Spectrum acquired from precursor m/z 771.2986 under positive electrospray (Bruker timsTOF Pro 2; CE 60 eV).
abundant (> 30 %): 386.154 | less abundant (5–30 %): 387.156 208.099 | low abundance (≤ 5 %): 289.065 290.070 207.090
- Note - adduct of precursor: [2M+H]+
- Elemental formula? C20H23N3O3S
- Notes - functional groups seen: sulfonamide; benzene ring; pyridine; morpholine; imidazole
- Inferred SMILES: Cc1ccn2cc(-c3cccc(S(=O)(=O)N4CC(C)OC(C)C4)c3)nc2c1
